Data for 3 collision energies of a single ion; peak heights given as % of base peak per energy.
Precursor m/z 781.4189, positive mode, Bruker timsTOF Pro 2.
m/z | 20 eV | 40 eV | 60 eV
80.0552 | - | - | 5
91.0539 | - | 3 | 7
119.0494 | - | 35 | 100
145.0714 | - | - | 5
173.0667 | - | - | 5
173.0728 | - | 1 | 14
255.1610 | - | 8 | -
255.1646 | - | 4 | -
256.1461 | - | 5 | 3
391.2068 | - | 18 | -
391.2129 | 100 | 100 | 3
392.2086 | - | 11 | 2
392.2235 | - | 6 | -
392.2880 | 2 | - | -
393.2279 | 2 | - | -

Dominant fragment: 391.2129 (C23H27N4O2+) at low energy, 119.0494 (C8H7O+) at high energy.
Adduct: [2M+H]+
Formula: C23H26N4O2
Smiles: C(=O)(NC1CCN(C(=O)c2cc(C#N)cc(N(C)C)c2)CC1)c1cccc(C)c1
